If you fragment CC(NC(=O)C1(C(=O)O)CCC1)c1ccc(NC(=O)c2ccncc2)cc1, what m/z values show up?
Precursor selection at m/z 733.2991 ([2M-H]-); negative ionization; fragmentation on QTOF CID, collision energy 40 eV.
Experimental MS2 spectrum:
223.087	4
225.103	7
279.151	19
322.156	100
366.146	21
